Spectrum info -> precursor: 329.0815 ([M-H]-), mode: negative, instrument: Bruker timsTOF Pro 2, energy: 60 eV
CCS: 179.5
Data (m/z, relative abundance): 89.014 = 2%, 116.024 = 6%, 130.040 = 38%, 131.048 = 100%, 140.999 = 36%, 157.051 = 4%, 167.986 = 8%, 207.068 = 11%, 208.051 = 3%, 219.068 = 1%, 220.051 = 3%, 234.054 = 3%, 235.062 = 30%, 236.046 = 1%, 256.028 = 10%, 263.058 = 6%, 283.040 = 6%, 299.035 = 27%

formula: C16H15ClN4O2
smiles: CCOc1c(Cl)cccc1NC(=O)c1cnc2[nH]c(C)nc2c1
